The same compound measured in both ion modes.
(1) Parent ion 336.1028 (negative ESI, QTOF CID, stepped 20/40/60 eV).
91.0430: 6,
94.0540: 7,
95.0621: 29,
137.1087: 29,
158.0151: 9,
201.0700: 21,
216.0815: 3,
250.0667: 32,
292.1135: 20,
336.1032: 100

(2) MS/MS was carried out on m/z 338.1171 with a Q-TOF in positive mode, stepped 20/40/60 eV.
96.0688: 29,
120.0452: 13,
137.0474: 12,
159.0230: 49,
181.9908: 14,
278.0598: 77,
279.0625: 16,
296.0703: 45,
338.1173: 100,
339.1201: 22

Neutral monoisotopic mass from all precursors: 337.1101 from 336.1028 as [M-H]-, 337.1098 from 338.1171 as [M+H]+.
What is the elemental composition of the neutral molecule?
C15H19N3O4S
Which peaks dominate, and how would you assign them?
from the [M+H]+ precursor, 296.0703 C12H14N3O4S+; 278.0598 C12H12N3O3S+; 181.9908 C7H4NO3S+; 120.0452 C7H6NO+; 96.0688 C5H8N2+
Any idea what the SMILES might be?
Cc1nn(C(C)C)c(C)c1S(=O)(=O)Nc1cccc(C(=O)O)c1
